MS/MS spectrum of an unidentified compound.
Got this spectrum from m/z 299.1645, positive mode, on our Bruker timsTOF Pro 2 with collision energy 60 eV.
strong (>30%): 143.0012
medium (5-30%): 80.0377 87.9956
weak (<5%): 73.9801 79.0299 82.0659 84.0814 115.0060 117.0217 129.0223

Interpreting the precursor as [M+H]+ gives M = 299.1645 - 1.0073, i.e. 298.1572 Da.
10 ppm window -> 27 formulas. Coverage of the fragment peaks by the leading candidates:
C10H24FN4O3P +0.7 ppm, 98%
C12H22N6OS -1.2 ppm, 100%
C14H23ClN4O +4.0 ppm, 100%
C13H23N4O2P +4.6 ppm, 100%
Both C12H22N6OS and C14H23ClN4O rationalize the MS/MS pattern to the same extent, and the correct formula is C14H23ClN4O (+4.0 ppm, RDBE 5).
Candidate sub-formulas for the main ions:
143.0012 C5H4ClN2O+, loss of C9H20N2
117.0217 C4H6ClN2+, loss of C10H18N2O
84.0814 C5H10N+, loss of C9H14ClN3O
82.0659 C5H8N+, loss of C9H16ClN3O
80.0377 C4H4N2+, loss of C10H20ClN2O
For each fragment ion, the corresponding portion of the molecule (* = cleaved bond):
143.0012 *C(=O)c1c(Cl)cnn1C
117.0217 *c1c(Cl)cnn1C
80.0377 *c1cnn(C)c1*
On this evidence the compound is 4-chloro-1-methyl-N-{[1-(2-methylpropyl)pyrrolidin-3-yl]methyl}-1H-pyrazole-5-carboxamide (C14H23ClN4O), SMILES CC(C)CN1CCC(CNC(=O)c2c(Cl)cnn2C)C1.
